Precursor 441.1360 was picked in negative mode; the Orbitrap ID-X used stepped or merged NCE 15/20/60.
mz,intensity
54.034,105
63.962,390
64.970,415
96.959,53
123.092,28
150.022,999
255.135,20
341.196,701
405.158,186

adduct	[M+Cl]-
candidate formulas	C15H30F3N2O3PS (-0.2 ppm), C13H27N8O3PS (+0.4 ppm), C19H26N4O4S (-2.2 ppm), C13H32Cl2N6O2S (-4.6 ppm); 71 CHNOPSFCl formulas within 5 ppm
formula	C19H26N4O4S
smiles	CCCc1cc(C(=O)Nc2ccc(CS(=O)(=O)N3CCOCC3)cc2)n(C)n1
